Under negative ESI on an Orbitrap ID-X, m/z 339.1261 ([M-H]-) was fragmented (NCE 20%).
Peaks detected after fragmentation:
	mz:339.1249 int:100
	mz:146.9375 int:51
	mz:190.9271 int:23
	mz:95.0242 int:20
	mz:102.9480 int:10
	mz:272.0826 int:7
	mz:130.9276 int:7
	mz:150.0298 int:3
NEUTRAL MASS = 340.1336
FORMULA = C18H17FN4O2
PRECURSOR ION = C18H16FN4O2-
RDBE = 12
